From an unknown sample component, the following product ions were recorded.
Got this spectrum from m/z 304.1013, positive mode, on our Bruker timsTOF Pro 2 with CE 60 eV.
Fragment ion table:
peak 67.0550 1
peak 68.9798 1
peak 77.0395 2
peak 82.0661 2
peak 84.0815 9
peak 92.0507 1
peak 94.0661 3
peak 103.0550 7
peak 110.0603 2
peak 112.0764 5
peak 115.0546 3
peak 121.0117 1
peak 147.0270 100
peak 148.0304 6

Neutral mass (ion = [M+H]+): 304.1013 - 1.0073 = 303.0940 Da.
Taking C16H17NO3S from the 43 candidates at 10 ppm (+3.7 ppm error, RDBE 9).
Here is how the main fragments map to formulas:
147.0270 C9H7S+, loss of C7H11NO3
112.0764 C6H10NO+, loss of C10H8O2S
94.0661 C6H8N+, loss of C10H10O3S
84.0815 C5H10N+, loss of C11H8O3S; tetrahydropyridinium (piperidine type)
Annotated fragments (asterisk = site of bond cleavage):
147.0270 *Cc1csc2ccccc12
84.0815 *C1CCN(*)CC1
Structure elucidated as O=C(O)C1CCN(C(=O)Cc2csc3ccccc23)CC1; its formula is C16H17NO3S.
